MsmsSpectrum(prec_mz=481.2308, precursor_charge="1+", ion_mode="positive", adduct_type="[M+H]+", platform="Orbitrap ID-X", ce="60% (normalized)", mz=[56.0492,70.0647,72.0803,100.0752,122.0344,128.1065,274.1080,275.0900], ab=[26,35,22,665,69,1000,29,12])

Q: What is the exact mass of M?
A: 480.2234
Q: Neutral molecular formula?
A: C23H28N8O4
Q: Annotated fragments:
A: 128.1065 C7H14NO+, 122.0344 C5H4N3O+, 100.0752 C5H10NO+
Q: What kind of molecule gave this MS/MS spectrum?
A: Organoheterocyclic compounds > Diazanaphthalenes > Benzodiazines
Q: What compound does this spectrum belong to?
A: Copanlisib
Q: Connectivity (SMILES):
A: COc1c(OCCCN2CCOCC2)ccc2c3n(c(=NC(=O)c4cnc(N)nc4)nc12)CCN3
